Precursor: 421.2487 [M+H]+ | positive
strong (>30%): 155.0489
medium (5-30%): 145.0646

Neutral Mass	420.2413
Formula	C26H32N2O3
Fragments	155.0489 C11H7O+; 145.0646 C10H9O+
Smiles	O=C(C1CC2CCCCC2N1C(=O)c1ccc2ccccc2c1)N1CCCC(O)CC1
Instrument	Orbitrap ID-X
Collision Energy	NCE 60%
